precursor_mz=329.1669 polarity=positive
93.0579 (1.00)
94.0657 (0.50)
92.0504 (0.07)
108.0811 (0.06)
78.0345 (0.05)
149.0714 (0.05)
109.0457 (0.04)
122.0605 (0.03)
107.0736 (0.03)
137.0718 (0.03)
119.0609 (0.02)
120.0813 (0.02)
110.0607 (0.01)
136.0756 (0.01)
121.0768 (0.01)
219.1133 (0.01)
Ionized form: [M+H]+
Formula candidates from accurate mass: C13H29ClN2O3S (+2.7 ppm), C19H21FN2O2 (+2.8 ppm), C11H20N8O4 (-3.4 ppm), C15H30Cl2O3 (+7.4 ppm); 43 CHNOPSFCl formulas within 10 ppm
What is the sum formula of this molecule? C19H21FN2O2
Product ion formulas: 149.0714 C8H9N2O+; 122.0605 C7H8NO+; 109.0457 C7H6F+; 93.0579 C6H7N+
Can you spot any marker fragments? 109.0457 = fluorobenzyl
2D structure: Cc1cc(C(=O)N2CCC(O)(Cc3cccc(F)c3)CC2)ccn1
Which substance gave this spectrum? 4-[(3-fluorophenyl)methyl]-1-(2-methylpyridine-4-carbonyl)piperidin-4-ol
Which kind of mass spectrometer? Bruker timsTOF Pro 2
Collision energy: 60 eV
Collision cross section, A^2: 187.9
